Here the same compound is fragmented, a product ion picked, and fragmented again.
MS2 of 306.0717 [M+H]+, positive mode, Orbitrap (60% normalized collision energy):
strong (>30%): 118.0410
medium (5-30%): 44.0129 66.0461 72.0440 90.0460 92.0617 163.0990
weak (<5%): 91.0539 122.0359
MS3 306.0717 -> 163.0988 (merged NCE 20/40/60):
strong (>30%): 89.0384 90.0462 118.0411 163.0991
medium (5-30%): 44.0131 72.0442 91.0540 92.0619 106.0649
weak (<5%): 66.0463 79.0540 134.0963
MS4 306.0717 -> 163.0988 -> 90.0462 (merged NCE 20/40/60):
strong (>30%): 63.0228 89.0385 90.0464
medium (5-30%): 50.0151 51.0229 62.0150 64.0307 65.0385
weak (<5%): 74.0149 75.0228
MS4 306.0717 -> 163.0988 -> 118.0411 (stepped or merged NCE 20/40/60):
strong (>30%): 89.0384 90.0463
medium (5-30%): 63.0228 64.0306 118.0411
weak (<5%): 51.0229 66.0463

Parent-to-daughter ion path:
C16H17ClNOS+ -(C6H4ClS)-> C10H13NO+ -(C3H7NO)-> C7H6+
C16H17ClNOS+ -(C6H4ClS)-> C10H13NO+ -(C2H7N)-> C8H6O+
formula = C16H16ClNOS
name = 4-{[(4-chlorophenyl)sulfanyl]methyl}-N-ethylbenzamide
smiles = CCNC(=O)c1ccc(CSc2ccc(Cl)cc2)cc1
